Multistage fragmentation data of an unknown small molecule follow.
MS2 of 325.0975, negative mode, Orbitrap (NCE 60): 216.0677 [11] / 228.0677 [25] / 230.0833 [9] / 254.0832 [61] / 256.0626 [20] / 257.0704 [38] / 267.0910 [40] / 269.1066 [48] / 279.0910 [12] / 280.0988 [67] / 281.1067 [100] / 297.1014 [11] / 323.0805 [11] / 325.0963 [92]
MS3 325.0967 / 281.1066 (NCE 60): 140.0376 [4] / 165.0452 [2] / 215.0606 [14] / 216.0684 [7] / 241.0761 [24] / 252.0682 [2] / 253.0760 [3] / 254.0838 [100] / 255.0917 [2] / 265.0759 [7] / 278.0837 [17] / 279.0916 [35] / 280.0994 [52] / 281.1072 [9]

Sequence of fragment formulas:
C21H13N2O2-, minus CO2 gives C20H13N2-
Adduct: [M-H]-
Formula: C21H14N2O2
Smiles: c1cc(-c2ccc3[nH]cc(C#N)c3c2)ccc1-c1c(O)cccc1O
